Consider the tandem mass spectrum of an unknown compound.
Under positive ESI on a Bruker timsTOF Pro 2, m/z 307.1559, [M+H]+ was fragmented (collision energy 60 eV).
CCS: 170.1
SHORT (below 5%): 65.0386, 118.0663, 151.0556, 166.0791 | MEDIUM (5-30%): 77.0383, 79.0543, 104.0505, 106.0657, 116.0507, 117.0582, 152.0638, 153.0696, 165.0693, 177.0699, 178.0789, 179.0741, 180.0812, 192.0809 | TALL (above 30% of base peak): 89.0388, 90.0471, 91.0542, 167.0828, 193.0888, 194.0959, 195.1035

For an [M+H]+ ion, the uncharged species has mass 307.1559 - 1.0073 = 306.1486 Da.
Accurate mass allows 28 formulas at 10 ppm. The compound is C18H18N4O (+1.8 ppm, 12 rings plus double bonds).
Going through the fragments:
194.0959 C14H12N+, loss of C4H7N3O
193.0888 C14H11N+, loss of C4H8N3O
91.0542 C7H7+, loss of C11H12N4O; benzyl/tropylium
90.0471 C7H6+, loss of C11H13N4O
89.0388 C7H5+, loss of C11H14N4O
Bond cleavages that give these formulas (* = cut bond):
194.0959 *Cc1cccc(NC(*)c2ccccc2)c1
193.0888 *Cc1cccc(NC(*)c2ccccc2)c1
Output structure NC(=O)C(Nc1cccc(Cn2cccn2)c1)c1ccccc1, formula C18H18N4O.
